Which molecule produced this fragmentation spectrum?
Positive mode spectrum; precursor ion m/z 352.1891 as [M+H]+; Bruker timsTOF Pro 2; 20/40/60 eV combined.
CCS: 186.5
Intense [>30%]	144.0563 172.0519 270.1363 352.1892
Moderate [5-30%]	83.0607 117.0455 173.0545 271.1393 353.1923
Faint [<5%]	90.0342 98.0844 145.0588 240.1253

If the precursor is [M+H]+, then M = 352.1891 - 1.0073 = 351.1818 Da.
Accurate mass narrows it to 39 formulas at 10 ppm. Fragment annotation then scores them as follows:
C15H22FN7O2 -0.2 ppm, 68%
C16H26N5O2P -1.7 ppm, 71%
C18H21N7O +3.0 ppm, 92%
C16H31FNO2PS +6.0 ppm, 86%
C13H21F4N7 +6.7 ppm, 78%
m/z 83.0607 -> C4H7N2+ (from C18H21N7O); no match within C16H31FNO2PS.
Result: C18H21N7O explains the most MS/MS signal at +3.0 ppm, RDBE 12.
Top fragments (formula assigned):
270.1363 C14H16N5O+, loss of C4H6N2
172.0519 C9H6N3O+, loss of C9H16N4
144.0563 C8H6N3+, loss of C10H16N4O
117.0455 C7H5N2+, loss of C11H17N5O
98.0844 C5H10N2+, loss of C13H12N5O
83.0607 C4H7N2+, loss of C14H15N5O
So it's CN1CCN(C(=O)c2ccc(-c3ncn[nH]3)cc2)CC1c1nccn1C, which fits C18H21N7O.
